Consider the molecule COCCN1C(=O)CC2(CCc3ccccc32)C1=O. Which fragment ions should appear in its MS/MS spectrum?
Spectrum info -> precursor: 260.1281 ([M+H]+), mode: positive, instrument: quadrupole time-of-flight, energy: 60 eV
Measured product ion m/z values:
strong (>30%): 115.055 128.062 129.070
medium (5-30%): 91.055 127.055 143.049
weak (<5%): 85.052 89.039
